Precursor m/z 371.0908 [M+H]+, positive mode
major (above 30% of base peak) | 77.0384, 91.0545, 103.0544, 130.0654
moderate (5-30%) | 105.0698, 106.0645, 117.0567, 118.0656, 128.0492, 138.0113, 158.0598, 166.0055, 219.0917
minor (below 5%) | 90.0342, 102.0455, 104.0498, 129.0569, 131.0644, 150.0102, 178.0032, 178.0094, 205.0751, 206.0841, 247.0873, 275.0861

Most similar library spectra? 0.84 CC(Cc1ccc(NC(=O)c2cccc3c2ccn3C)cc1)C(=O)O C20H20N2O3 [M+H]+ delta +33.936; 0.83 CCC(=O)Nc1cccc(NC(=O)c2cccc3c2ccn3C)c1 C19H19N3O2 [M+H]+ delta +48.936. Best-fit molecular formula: C18H15ClN4O3. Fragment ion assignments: 166.0055 C8H5ClNO+; 138.0113 C7H5ClN+; 106.0645 C7H8N+; 91.0545 C7H7+; 90.0342 C6H4N+; 77.0384 C6H5+. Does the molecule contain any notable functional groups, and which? ester, amide, methoxy, benzene ring, aryl chloride. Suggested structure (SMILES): COC(=O)c1ccc(Cl)c(NC(=O)c2cn(-c3ccc(C)cc3)nn2)c1. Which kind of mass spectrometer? Bruker timsTOF Pro 2. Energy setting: 60 eV. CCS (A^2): 188.3.
